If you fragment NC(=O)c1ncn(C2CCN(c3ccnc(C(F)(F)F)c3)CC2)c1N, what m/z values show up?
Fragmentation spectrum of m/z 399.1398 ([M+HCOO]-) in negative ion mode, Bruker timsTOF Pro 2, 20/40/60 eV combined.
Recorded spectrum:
strong (>30%): 161.034 [C6H4F3N2-] 125.047 [C4H5N4O-]
medium (5-30%): 353.135 [C15H16F3N6O-]
weak (<5%): 108.021
CCS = 191.6
